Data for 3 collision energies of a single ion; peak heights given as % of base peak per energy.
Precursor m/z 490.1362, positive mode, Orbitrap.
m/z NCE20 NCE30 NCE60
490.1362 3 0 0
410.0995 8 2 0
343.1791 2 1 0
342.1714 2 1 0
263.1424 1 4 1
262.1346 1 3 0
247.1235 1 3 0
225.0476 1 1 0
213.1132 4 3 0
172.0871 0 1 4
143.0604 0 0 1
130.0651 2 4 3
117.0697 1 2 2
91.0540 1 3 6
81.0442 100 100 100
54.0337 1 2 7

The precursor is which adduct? [M+H]+
Neutral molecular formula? C25H23N5O2S2
Structural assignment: C(c1ccccc1)C1CN(Cc2cnc[nH]2)c2ccc(C#N)cc2CN1S(=O)(=O)c1cccs1
